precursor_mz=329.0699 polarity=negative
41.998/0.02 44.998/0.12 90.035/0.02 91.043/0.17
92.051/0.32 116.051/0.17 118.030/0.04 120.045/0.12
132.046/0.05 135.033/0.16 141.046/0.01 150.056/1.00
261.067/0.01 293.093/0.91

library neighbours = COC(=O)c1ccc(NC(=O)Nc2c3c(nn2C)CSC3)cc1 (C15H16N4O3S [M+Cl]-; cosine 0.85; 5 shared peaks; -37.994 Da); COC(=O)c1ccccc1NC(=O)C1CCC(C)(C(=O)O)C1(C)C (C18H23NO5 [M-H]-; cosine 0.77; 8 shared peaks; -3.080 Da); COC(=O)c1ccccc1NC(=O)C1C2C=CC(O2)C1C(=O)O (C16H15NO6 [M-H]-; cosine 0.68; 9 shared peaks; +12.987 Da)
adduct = [M+Cl]-
candidate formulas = C17H14N2O3 (+0.2 ppm), C9H15F5N2O3 (+0.7 ppm), C15H16F2N2S (+0.9 ppm), C11H15N6O2P (+3.7 ppm), C6H17ClF2N6O3 (-4.7 ppm); 20 CHNOPSFCl formulas within 5 ppm
formula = C17H14N2O3
fragments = 293.093 C17H13N2O3-; 150.056 C8H8NO2-; 116.051 C8H6N-; 92.051 C6H6N-; 91.043 C6H5N-
groups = ester, amide, methoxy, benzene ring, indole
smiles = c1cccc2[nH]cc(C(=O)Nc3ccccc3C(=O)OC)c12
name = Cephalandole B
instrument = Orbitrap ID-X, MSn scans merged into one pseudo-MS2
collision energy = merged NCE 15/20/40/60
